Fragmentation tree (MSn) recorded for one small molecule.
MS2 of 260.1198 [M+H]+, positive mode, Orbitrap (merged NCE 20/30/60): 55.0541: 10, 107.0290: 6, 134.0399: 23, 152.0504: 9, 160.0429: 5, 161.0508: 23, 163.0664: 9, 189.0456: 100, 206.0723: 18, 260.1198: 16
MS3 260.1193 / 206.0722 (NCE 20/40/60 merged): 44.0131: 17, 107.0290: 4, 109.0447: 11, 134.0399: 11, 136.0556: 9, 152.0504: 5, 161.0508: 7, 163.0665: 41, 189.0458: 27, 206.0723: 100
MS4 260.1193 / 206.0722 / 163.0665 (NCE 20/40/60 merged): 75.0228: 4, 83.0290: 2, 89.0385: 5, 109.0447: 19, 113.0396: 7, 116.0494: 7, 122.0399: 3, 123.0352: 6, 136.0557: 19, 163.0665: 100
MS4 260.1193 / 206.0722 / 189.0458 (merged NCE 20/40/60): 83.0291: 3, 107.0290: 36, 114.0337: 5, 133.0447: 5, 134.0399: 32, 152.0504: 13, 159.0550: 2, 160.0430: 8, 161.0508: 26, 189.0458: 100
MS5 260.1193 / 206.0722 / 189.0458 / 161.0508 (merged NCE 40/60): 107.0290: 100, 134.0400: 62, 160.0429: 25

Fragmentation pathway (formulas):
C14H15FN3O+, minus C4H6 gives C10H9FN3O+, minus CHNO gives C9H8FN2+
C14H15FN3O+, minus C4H6 gives C10H9FN3O+, minus H3N gives C10H6FN2O+, minus CO gives C9H6FN2+
MolecularFormula: C14H14FN3O
Structure, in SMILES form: c1(-c2ccn[nH]2)ccc(F)c(C(=O)NCC2CC2)c1
